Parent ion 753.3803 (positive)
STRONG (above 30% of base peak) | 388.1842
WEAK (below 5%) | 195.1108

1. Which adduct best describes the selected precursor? [2M+Na]+
2. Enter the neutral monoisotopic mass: 365.1951
3. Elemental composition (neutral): C18H27N3O5
4. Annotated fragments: 388.1842 C18H27N3NaO5+
5. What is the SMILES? CCOC(=O)c1c(C)[nH]c(C(=O)N2CCCN(C(=O)OCC)CC2)c1C
6. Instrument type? Bruker timsTOF Pro 2
7. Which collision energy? 40 eV
8. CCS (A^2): 265.9
